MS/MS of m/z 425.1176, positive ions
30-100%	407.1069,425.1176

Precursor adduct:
[M+H]+
Monoisotopic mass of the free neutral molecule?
424.1104
What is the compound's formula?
C19H21FN2O6S
Top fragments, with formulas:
407.1069 C19H20FN2O5S+
Propose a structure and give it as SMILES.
CCOc1ccc(S(=O)(=O)Nc2cc(F)cc(N3CCOCC3)c2)cc1C(=O)O
Instrument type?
Orbitrap ID-X
CE:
20% (normalized)
